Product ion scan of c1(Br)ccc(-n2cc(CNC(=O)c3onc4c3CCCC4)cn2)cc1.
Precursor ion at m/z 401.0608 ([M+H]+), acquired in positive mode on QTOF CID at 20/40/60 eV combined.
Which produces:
mz 401.0611 abund 1.00
mz 234.9875 abund 0.92
mz 155.0614 abund 0.35
mz 156.0687 abund 0.21
mz 129.0581 abund 0.17
mz 222.9876 abund 0.06
mz 154.9496 abund 0.04
mz 205.9609 abund 0.04
mz 207.9767 abund 0.03
mz 249.9977 abund 0.03
mz 181.9610 abund 0.02
mz 150.0560 abund 0.02
